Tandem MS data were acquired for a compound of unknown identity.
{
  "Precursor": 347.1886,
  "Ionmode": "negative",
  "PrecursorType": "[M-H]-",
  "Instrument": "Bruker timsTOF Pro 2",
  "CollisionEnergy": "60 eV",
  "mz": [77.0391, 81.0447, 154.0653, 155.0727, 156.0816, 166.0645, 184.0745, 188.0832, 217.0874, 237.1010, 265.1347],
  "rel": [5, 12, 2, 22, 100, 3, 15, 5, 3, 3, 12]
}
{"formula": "C21H24N4O", "smiles": "Cn1nccc1C1CCCCN1C(=O)c1ccc(Cc2ccccc2)[nH]1"}
